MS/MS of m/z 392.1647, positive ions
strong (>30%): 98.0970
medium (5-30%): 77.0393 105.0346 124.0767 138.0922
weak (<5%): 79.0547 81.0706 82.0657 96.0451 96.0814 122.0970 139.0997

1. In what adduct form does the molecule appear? [M+H]+
2. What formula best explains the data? C19H25N3O4S
3. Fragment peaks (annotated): 138.0922 C8H12NO+; 124.0767 C7H10NO+; 105.0346 C7H5O+; 98.0970 C6H12N+; 77.0393 C6H5+
4. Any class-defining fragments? 77.0393 = phenyl
5. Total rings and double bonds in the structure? 9
6. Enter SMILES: CCCS(=O)(=O)CC(=O)N1CCCCCC1c1noc(-c2ccccc2)n1
7. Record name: 1-[2-(5-phenyl-1,2,4-oxadiazol-3-yl)azepan-1-yl]-2-(propane-1-sulfonyl)ethan-1-one
8. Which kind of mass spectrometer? Bruker timsTOF Pro 2
9. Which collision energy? 60 eV
10. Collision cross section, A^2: 187.4
